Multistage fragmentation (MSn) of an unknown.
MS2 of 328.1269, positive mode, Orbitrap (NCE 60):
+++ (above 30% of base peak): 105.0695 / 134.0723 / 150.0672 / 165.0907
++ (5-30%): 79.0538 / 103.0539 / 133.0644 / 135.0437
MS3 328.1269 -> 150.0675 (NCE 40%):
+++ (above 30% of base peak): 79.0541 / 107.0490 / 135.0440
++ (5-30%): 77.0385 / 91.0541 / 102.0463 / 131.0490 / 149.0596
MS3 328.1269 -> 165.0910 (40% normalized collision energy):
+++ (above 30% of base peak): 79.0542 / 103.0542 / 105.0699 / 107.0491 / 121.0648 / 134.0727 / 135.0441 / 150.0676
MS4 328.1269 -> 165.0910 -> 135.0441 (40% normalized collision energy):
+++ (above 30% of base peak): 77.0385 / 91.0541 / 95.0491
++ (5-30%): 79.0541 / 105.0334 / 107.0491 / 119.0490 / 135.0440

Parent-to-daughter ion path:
C15H17F3N3O2+ -(C5H4F3N3)-> C10H13O2+ -(C2H6)-> C8H7O2+
{"adduct": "[M+H]+", "formula": "C15H16F3N3O2", "smiles": "COc1ccc(CCNc2nccc(C(F)(F)F)n2)cc1OC"}
